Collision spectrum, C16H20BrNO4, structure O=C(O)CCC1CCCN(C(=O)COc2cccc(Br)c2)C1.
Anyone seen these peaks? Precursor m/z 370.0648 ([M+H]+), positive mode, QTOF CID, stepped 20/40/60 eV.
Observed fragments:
strong (>30%): 140.108 [C8H14NO+] 154.950 [C6H4Br+] 184.960 [C7H6BrO+] 324.059 [C15H19BrNO2+] 370.065 [C16H21BrNO4+]
